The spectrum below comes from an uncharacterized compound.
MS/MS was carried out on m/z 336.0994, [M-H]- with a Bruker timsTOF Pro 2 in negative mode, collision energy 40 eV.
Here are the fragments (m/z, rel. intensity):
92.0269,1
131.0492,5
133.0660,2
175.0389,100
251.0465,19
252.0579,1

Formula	C18H15N3O4
Smiles	C=CCOc1ccc(C(=O)Nc2ccc(-c3noc(=O)[nH]3)cc2)cc1
